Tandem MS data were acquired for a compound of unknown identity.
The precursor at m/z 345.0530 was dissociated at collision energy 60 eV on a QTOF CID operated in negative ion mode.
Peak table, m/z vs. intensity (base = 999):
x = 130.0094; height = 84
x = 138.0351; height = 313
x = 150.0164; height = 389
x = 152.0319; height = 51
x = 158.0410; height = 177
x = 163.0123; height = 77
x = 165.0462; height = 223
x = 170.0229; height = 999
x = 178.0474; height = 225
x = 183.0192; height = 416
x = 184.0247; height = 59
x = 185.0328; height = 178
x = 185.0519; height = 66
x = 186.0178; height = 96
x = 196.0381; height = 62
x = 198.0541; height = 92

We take [M-H]-, so the intact neutral weighs 345.0530 + 1.0073 = 346.0603 Da.
Tolerance 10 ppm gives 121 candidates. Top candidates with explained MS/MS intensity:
C12H7F5N6O +0.4 ppm, 100%
C16H11FN2O6 +0.5 ppm, 100%
C14H13F3N2O3S +1.1 ppm, 100%
No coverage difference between C14H13F3N2O3S and C12H7F5N6O was observed; formula = C14H13F3N2O3S (+1.1 ppm, RDBE 8).
Annotated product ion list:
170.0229 C8H3F3N-, loss of C6H9NO3S
152.0319 C8H4F2N-, loss of C6H8FNO3S
150.0164 C8H2F2N-, loss of C6H10FNO3S
130.0094 C8HFN-, loss of C6H11F2NO3S
The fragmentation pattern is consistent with CC(C(=O)NC1CC1)S(=O)(=O)c1ccc(C#N)c(C(F)(F)F)c1, formula C14H13F3N2O3S.
